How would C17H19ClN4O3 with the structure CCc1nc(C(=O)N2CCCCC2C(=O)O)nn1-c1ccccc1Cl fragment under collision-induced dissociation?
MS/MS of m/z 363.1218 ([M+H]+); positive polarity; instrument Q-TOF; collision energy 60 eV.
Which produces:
30-100%: 99.000; 151.006; 234.043 [C11H9ClN3O+]
5-30%: 111.000 [C6H4Cl+]; 139.006
0-5%: 84.081 [C5H10N+]; 115.029; 123.000; 123.995; 179.001; 252.055
Collision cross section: 183.8
